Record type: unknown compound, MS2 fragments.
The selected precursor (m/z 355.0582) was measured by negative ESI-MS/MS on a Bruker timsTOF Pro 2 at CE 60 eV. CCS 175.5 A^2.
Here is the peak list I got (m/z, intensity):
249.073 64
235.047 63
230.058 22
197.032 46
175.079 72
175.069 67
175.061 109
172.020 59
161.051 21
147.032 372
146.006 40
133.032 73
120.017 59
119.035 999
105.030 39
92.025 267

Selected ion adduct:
[M-H]-
Which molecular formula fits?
C15H12ClF3N4O
What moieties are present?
amide, aniline nitrogen, benzene ring, pyrimidine, trifluoromethyl, aryl chloride
Tentative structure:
Nc1ncncc1C(=O)NC1(c2cc(C(F)(F)F)ccc2Cl)CC1
